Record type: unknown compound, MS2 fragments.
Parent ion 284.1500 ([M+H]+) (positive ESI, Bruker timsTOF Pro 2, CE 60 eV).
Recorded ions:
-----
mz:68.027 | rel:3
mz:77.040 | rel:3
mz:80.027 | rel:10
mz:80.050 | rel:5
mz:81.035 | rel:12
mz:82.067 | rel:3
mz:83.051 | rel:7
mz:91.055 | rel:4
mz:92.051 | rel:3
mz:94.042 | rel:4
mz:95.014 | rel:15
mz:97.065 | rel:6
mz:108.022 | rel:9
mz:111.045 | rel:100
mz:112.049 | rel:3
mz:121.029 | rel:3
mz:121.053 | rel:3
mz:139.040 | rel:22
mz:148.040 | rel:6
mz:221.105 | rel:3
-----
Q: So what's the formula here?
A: C14H21NO5
Q: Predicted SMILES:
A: COCC1CC(OC)CN1C(=O)c1ccc(COC)o1
